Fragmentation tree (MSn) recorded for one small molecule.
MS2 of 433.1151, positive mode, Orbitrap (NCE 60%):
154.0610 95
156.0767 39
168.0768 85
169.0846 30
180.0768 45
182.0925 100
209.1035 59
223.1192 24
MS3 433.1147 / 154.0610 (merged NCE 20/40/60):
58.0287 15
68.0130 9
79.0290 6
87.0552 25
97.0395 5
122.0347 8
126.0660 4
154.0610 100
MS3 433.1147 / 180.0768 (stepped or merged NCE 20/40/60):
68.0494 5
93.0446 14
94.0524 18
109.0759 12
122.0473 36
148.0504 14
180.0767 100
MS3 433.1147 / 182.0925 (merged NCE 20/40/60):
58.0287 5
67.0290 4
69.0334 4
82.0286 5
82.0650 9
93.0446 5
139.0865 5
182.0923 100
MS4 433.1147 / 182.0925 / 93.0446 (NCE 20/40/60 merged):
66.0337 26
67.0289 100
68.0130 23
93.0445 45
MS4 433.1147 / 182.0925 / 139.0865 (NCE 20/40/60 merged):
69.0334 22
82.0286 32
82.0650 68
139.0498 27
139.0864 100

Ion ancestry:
C17H20F3N4O4S+, minus C11H12F3NO2S gives C6H8N3O2+
C17H20F3N4O4S+, minus C9H10F3NO2S gives C8H10N3O2+
C17H20F3N4O4S+, minus C9H8F3NO2S gives C8H12N3O2+, minus C3H7NO2 gives C5H5N2+
C17H20F3N4O4S+, minus C9H8F3NO2S gives C8H12N3O2+, minus CHNO gives C7H11N2O+
ADDUCT	[M+H]+
FORMULA	C17H19F3N4O4S
SMILES	COc1cc(N2CCN(S(=O)(=O)c3ccc(C(F)(F)F)cc3)CC2)nc(OC)n1
